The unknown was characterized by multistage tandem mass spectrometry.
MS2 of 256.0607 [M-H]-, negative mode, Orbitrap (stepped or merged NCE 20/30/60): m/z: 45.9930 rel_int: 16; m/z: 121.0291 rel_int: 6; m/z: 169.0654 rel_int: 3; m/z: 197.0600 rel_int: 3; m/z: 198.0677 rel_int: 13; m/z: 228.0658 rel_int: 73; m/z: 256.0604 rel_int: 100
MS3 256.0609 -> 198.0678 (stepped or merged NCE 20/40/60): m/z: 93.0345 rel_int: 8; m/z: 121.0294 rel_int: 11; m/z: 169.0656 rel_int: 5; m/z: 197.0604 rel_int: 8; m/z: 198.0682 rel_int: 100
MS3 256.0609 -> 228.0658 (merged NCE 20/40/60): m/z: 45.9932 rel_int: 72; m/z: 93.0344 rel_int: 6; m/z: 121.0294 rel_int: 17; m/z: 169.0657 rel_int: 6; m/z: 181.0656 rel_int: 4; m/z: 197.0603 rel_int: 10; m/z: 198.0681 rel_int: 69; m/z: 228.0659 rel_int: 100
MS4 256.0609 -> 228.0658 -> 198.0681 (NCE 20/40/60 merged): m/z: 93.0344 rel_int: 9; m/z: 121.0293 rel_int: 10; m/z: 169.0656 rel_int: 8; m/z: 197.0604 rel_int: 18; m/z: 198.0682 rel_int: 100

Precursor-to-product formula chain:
C14H10NO4- -(CNO2)-> C13H10O2-
C14H10NO4- -(CO)-> C13H10NO3- -(NO)-> C13H10O2-
1. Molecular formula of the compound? C14H11NO4
2. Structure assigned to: 5-benzyl-2-hydroxy-3-nitrobenzaldehyde
3. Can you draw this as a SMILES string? c1(O)c(C=O)cc(Cc2ccccc2)cc1[N+](=O)[O-]
